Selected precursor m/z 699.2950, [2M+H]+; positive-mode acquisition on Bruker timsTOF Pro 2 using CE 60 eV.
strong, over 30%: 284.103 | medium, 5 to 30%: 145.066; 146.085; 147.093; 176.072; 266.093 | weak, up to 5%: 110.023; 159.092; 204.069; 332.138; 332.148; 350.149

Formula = C20H19N3O3
Smiles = C1=CC2CC1C1C(=O)N(CC(=O)Nc3ccc4[nH]c(C)cc4c3)C(=O)C21
